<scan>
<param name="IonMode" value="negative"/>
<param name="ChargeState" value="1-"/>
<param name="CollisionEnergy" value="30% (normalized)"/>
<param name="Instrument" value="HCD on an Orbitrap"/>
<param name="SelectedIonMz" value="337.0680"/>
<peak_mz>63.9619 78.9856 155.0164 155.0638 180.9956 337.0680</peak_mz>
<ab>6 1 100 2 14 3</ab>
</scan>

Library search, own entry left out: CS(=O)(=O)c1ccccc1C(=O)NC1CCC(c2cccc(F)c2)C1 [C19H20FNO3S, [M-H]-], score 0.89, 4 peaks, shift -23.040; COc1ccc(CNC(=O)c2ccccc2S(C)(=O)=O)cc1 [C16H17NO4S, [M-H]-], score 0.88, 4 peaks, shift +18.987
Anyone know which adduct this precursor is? [M-H]-
Deduce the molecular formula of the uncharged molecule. C15H18N2O3S2
What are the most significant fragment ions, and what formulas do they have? 180.9956 C8H5O3S-; 155.0164 C7H7O2S-; 63.9619 O2S-
Q: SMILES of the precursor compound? CC(C)(C)c1csc(NC(=O)CS(=O)(=O)c2ccccc2)n1
